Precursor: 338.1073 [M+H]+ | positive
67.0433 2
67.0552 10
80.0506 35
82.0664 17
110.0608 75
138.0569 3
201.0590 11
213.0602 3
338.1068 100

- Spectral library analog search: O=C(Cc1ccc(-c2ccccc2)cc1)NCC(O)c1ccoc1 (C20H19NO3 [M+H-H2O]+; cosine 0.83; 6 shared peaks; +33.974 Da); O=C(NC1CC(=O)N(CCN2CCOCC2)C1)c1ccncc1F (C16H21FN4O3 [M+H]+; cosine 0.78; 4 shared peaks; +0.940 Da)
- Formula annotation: C14H13F2N5O3
- Report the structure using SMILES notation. N#CC1(c2nc(-c3cnc(OCC(F)F)cn3)no2)CCOCC1
- Instrument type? Bruker timsTOF Pro 2
- CE: 20 eV
- Collision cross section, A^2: 184.4
